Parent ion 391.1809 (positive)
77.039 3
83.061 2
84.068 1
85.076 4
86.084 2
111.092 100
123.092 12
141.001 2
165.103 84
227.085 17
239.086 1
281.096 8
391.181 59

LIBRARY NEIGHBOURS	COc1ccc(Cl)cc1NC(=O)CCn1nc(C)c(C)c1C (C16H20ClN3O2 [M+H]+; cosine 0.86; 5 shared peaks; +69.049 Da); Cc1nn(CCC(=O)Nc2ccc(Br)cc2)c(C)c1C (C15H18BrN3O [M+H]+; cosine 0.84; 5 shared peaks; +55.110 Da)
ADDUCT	[M+H]+
NEUTRAL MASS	390.1726
CANDIDATE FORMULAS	C12H32ClN6O2PS (+0.7 ppm), C19H26N4O3S (+2.7 ppm), C16H22N8O4 (-7.1 ppm), C15H28F2O9 (+8.9 ppm), C15H28ClN6O2P (+9.3 ppm); 104 CHNOPSFCl formulas within 10 ppm
FORMULA	C19H26N4O3S
FRAGMENTS	165.103 C9H13N2O+, 123.092 C7H11N2+, 111.092 C6H11N2+
SMILES	Cc1nn(CCC(=O)N2CCN(S(=O)(=O)c3ccccc3)CC2)c(C)c1C
NAME	1-[4-(benzenesulfonyl)piperazin-1-yl]-3-(3,4,5-trimethyl-1H-pyrazol-1-yl)propan-1-one
INSTRUMENT	Bruker timsTOF Pro 2
COLLISION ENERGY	20/40/60 eV combined
CCS	184.7
